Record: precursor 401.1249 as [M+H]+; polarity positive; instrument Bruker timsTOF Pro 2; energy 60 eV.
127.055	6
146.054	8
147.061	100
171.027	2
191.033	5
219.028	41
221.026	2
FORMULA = C20H18F2N4OS
RDBE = 13
GROUPS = amide, benzene ring, piperazine, thiophene, pyrimidine, aryl fluoride
NAME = 5-fluoro-2-{4-[5-(4-fluorophenyl)-4-methylthiophene-2-carbonyl]piperazin-1-yl}pyrimidine
SMILES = Cc1cc(C(=O)N2CCN(c3ncc(F)cn3)CC2)sc1-c1ccc(F)cc1
